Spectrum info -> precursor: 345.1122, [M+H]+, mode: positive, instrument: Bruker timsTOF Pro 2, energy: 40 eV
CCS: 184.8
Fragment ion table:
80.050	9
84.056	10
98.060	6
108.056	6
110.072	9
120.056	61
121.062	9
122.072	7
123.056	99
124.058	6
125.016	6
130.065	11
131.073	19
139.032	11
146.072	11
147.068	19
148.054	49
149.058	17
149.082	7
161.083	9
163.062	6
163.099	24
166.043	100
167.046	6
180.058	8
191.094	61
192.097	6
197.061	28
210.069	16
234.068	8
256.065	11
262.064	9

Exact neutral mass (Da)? 344.1040. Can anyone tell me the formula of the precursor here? C17H18ClN4O2+. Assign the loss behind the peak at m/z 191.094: C8H7ClO. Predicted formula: C17H17ClN4O2. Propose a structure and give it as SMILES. O=c1cc(CN2CCOC(c3ccc(Cl)cc3)C2)[nH]c2ccnn12.
